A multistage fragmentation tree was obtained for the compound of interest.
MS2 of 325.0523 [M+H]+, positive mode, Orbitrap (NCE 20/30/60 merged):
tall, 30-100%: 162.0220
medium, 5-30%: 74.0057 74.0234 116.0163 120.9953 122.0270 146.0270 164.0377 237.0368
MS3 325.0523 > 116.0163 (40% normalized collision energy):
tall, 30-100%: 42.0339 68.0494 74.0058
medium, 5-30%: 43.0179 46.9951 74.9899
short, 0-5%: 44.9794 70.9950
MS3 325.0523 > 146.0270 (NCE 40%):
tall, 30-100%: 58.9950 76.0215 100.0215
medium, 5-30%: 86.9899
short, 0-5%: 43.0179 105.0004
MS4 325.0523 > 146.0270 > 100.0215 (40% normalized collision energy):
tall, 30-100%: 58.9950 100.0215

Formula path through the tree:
C10H17N2O6S2+ -(C6H11NO5S)-> C4H6NOS+
C10H17N2O6S2+ -(C5H9NO4S)-> C5H8NO2S+ -(CH2O2)-> C4H6NS+
FORMULA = C10H16N2O6S2
CLASS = Amino acids, peptides, and analogues
SMILES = CC(=O)NC(CSSCC(NC(C)=O)C(=O)O)C(=O)O
NAME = N,N'-Diacetyl-L-cystine
